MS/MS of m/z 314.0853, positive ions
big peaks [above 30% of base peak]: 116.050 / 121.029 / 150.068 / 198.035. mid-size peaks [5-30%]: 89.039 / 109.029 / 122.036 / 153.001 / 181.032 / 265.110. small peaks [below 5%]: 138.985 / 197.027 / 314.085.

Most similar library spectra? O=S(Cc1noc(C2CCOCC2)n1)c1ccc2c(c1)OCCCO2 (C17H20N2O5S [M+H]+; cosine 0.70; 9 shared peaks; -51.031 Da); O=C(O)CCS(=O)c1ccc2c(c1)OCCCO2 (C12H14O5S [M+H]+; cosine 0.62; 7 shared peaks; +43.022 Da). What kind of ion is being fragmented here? [M+H]+. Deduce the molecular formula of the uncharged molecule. C17H15NO3S. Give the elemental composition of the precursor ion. C17H16NO3S+. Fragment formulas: 181.032 C9H9O2S+, 153.001 C7H5O2S+, 150.068 C9H10O2+, 122.036 C7H6O2+, 121.029 C7H5O2+, 116.050 C8H6N+, 109.029 C6H5O2+, 89.039 C7H5+. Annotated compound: 4-[(3,4-dihydro-2H-1,5-benzodioxepine-7-sulfinyl)methyl]benzonitrile. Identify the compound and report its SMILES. N#Cc1ccc(CS(=O)c2ccc3c(c2)OCCCO3)cc1. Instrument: Bruker timsTOF Pro 2. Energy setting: stepped 20/40/60 eV. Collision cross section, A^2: 176.3.
